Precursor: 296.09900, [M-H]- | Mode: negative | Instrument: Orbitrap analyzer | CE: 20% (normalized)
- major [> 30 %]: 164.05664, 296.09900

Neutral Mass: 297.1073
Candidate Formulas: C10H19NO9 (+1.0 ppm), C12H16FN5OS (+1.1 ppm), C11H18ClF2N3O2 (+2.4 ppm), C11H15N5O5 (-3.5 ppm), C17H13F2N3 (-5.0 ppm); 17 CHNOPSFCl formulas within 5 ppm
Formula: C11H15N5O5
Class: Purine nucleosides
Smiles: OC1C(CO)OC(n2cnc3c(N)nc(OC)nc32)C1O
Name: Spongosine
Reported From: Vibrio harveyi
